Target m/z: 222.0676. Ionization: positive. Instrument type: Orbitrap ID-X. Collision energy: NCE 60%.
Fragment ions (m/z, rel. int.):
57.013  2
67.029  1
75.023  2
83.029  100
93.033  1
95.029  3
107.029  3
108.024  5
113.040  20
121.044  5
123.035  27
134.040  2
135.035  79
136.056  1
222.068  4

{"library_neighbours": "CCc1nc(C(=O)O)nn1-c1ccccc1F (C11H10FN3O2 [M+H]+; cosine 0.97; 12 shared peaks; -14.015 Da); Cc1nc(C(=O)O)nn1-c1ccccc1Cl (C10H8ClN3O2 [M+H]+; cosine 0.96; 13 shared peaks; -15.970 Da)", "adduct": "[M+H]+", "formula": "C10H8FN3O2", "groups": "carboxylic acid, benzene ring, aryl fluoride", "smiles": "Cc1nc(C(=O)O)nn1-c1ccc(F)cc1"}
